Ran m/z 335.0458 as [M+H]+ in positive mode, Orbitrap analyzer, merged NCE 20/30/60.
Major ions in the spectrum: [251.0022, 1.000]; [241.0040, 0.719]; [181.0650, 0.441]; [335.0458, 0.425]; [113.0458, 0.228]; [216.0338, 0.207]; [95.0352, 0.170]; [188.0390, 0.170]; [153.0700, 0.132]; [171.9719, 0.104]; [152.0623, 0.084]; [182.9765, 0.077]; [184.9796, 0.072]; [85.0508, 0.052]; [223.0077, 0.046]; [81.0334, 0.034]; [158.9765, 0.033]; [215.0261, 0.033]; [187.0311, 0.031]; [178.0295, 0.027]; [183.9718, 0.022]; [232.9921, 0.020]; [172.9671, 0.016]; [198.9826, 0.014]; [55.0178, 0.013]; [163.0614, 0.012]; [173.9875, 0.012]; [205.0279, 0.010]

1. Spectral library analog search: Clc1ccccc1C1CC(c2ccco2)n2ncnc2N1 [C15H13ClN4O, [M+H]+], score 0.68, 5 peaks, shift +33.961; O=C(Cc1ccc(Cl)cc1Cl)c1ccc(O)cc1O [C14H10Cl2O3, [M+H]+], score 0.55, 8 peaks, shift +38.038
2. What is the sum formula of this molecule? C15H12Cl2N4O
3. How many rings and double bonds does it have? 11
4. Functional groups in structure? benzene ring, furan, aryl chloride
5. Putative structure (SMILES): Clc1ccc(C2CC(c3ccco3)n3ncnc3N2)cc1Cl
